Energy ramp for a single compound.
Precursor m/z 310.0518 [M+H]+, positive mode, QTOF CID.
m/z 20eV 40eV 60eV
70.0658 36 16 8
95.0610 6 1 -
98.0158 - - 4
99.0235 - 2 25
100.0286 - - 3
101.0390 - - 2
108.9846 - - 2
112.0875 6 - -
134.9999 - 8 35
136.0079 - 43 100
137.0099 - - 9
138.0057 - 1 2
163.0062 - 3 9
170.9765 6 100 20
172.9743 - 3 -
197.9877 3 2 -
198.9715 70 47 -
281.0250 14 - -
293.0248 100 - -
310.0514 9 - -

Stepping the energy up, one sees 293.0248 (C14H11Cl2N2O+) lose its lead to 136.0079 (C8H5Cl+).
Question: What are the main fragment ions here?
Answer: 293.0248 C14H11Cl2N2O+; 281.0250 C13H11Cl2N2O+; 170.9765 C8H5Cl2+; 136.0079 C8H5Cl+; 134.9999 C8H4Cl+; 99.0235 C8H3+; 70.0658 C4H8N+
Question: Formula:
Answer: C14H13Cl2N3O
Question: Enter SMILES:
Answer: NC1(c2noc(C=Cc3cc(Cl)ccc3Cl)n2)CCC1
Question: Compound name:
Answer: 1-{5-[2-(2,5-dichlorophenyl)ethenyl]-1,2,4-oxadiazol-3-yl}cyclobutan-1-amine
